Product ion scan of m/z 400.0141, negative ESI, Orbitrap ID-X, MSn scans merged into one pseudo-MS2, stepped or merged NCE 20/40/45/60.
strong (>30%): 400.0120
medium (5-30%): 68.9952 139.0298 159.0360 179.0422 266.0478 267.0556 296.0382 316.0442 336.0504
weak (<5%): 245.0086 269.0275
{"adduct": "[M-H]-", "formula": "C16H11ClF3N3O2S", "smiles": "NS(=O)(=O)c1ccc(-n2nc(C(F)(F)F)cc2-c2ccc(Cl)cc2)cc1"}
